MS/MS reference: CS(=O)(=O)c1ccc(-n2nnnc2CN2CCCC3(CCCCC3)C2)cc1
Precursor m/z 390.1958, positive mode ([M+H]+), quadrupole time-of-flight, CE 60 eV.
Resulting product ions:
(79.0556, 3.1)
(81.0710, 8.3)
(93.0709, 4.0)
(95.0866, 8.0)
(109.1022, 2.8)
(121.1016, 3.4)
(130.0533, 2.3)
(131.0615, 3.9)
(132.0691, 6.2)
(135.1179, 2.4)
(152.1444, 2.1)
(166.1600, 100.0)
Ion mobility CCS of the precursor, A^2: 204.8
